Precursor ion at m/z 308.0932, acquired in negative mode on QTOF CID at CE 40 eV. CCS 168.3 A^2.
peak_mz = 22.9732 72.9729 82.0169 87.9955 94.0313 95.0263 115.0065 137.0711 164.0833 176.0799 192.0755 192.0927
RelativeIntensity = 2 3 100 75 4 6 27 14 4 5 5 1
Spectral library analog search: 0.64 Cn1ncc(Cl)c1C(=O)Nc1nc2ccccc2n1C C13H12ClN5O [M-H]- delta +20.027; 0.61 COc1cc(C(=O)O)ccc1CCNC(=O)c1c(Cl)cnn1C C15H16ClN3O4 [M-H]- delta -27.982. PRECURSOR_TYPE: [M-H]-. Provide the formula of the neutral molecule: C13H16ClN5O2. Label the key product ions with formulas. 164.0833 C8H10N3O-, 137.0711 C7H9N2O-, 115.0065 C4H4ClN2-. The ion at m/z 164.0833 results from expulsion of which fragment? C5H5ClN2O. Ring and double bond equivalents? 8. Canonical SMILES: Cn1ncc(Cl)c1C(=O)NC1CCCC1Oc1cn[nH]c1.
